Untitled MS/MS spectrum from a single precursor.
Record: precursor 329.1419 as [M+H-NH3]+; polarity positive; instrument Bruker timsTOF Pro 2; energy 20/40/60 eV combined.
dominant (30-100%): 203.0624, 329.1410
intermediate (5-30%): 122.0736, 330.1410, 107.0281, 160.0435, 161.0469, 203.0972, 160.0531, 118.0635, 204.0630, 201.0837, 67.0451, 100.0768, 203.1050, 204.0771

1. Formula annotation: C17H20FN5O2
2. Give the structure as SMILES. Cc1cc(C(=O)N2CCCN(C(N)=O)CC2)nn1-c1cccc(F)c1
3. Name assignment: 4-[1-(3-fluorophenyl)-5-methyl-1H-pyrazole-3-carbonyl]-1,4-diazepane-1-carboxamide
